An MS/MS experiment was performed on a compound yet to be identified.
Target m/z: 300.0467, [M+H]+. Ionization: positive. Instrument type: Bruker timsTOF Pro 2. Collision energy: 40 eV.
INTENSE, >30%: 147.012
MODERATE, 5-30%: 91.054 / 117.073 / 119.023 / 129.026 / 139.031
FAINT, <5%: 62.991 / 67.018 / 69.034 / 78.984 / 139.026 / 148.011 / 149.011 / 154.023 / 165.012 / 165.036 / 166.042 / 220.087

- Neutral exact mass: 299.0383
- Assign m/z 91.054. C7H7+
- Seeing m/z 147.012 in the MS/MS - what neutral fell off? C8H8ClN
- Suggest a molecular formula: C13H14ClNO3S
- Equivalents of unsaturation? 7
- Detected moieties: amide, benzene ring, aryl chloride
- SMILES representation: CS(=O)(=O)C1(C(=O)N2Cc3ccc(Cl)cc3C2)CC1
- Identity: 5-chloro-2-(1-methanesulfonylcyclopropanecarbonyl)-2,3-dihydro-1H-isoindole
